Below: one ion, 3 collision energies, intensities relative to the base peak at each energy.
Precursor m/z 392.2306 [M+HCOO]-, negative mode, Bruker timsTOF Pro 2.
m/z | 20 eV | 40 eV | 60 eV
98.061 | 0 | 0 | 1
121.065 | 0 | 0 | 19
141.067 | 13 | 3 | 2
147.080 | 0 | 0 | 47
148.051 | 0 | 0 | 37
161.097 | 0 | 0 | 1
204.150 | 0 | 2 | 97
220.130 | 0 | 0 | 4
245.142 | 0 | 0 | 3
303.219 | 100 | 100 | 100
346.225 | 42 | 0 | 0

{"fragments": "346.225 C18H28N5O2-; 303.219 C17H27N4O-; 204.150 C12H18N3-; 148.051 C7H6N3O-; 141.067 C6H9N2O2-", "formula": "C18H29N5O2", "smiles": "CCCC(NC(N)=O)C(=O)Nc1cnc(N2CCCCC2C)c(C)c1"}
